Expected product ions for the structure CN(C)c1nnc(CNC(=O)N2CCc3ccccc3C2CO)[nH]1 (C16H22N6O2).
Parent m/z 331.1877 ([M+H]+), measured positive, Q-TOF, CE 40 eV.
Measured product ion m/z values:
     Ion m/z    abundance   assignment
    125.0824          999      C5H9N4+
    146.0969          353     C10H12N+
    129.0704          269       C10H9+
    119.0860          261       C9H11+
    164.1075          203    C10H14NO+
    117.0703          123        C9H9+
    168.0886          111    C6H10N5O+
    190.0870           91   C11H12NO2+
    147.0808           65     C10H11O+
    128.0624           50       C10H8+
     91.0545           46        C7H7+
     71.0610           31      C3H7N2+
    144.0809           27     C10H10N+
    142.1087           27     C5H12N5+
    131.0734           22       C9H9N+
